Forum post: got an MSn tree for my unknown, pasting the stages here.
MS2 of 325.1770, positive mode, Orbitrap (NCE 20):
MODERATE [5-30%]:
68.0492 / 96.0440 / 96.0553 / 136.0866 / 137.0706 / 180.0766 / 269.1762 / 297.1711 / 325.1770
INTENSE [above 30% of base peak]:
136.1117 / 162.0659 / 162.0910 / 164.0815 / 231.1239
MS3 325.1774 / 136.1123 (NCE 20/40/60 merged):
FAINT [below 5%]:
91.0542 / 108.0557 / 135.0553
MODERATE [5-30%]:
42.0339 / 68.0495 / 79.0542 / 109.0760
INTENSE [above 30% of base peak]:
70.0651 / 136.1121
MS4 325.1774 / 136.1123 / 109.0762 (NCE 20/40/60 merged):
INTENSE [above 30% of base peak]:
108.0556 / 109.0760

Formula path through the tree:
C17H21N6O+, minus C8H7N5O gives C9H14N+
1. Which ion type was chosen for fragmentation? [M+H]+
2. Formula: C17H20N6O
3. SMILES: Cc1c(C(=O)N2CC3C4C=CC(C4)C3C2)nnn1-c1cnn(C)c1
